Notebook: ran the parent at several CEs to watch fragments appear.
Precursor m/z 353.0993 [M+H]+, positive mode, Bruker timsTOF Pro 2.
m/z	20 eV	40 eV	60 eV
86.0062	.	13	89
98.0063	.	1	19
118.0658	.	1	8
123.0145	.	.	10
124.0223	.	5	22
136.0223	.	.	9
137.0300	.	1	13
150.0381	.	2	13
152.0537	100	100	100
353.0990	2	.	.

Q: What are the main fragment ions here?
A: 152.0537 C8H10NS+; 150.0381 C8H8NS+; 137.0300 C7H7NS+; 124.0223 C6H6NS+; 123.0145 C6H5NS+; 98.0063 C4H4NS+; 86.0062 C3H4NS+
Q: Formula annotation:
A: C16H20N2O3S2
Q: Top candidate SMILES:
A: COCc1cccc(S(=O)(=O)NC2(c3nccs3)CCCC2)c1
